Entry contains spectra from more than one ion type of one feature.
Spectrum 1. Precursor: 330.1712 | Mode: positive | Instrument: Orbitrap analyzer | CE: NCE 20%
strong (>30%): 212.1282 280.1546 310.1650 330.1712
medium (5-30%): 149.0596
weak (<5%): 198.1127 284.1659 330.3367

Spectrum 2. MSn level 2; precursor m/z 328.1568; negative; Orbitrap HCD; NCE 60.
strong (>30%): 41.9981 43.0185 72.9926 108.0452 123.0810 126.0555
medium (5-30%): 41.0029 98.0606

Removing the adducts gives 329.1639 from 330.1712 as [M+H]+, 329.1641 from 328.1568 as [M-H]-.
1. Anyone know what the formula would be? C16H24FNO5
2. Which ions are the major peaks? from the [M+H]+ precursor, 310.1650 C16H24NO5+; 280.1546 C15H22NO4+; 212.1282 C11H18NO3+; 149.0596 C9H9O2+
3. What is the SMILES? O=C(O)C1CCC(C2CCN(C(=O)C3(F)CCOCC3)CC2)O1
